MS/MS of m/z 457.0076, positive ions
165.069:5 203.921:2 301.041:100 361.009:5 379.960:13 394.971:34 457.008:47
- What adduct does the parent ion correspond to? [M+H]+
- Formula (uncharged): C17H15BrClFN4O3
- To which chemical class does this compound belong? Benzimidazoles
- Best-matching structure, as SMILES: Cn1cnc2c(F)c(Nc3ccc(Br)cc3Cl)c(C(=O)NOCCO)cc21
- Identity: Selumetinib
- Which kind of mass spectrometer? Orbitrap ID-X
- CE: 20% (normalized)
